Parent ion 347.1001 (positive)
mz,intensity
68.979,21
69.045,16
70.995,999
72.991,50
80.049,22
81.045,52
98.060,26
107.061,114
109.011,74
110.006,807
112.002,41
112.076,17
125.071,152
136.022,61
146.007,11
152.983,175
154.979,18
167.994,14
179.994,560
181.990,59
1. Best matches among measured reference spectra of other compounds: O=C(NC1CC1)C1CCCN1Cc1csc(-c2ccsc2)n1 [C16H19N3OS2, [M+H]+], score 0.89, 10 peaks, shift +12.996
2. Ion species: [M+H]+
3. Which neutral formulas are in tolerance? C11H21F2N2O4PS (+0.2 ppm), C16H18N4OS2 (+1.8 ppm), C16H15FN4O2S (+8.2 ppm); 98 CHNOPSFCl formulas within 10 ppm
4. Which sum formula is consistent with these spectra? C16H18N4OS2
5. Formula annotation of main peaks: 179.994 C8H6NS2+, 136.022 C7H6NS+, 125.071 C6H9N2O+, 110.006 C5H4NS+, 107.061 C6H7N2+
6. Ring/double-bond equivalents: 10
7. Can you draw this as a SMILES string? O1CCN(Cc2csc(-c3cccs3)n2)CC1Cn1cccn1
8. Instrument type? Bruker timsTOF Pro 2
9. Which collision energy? 60 eV
10. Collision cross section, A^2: 174.3
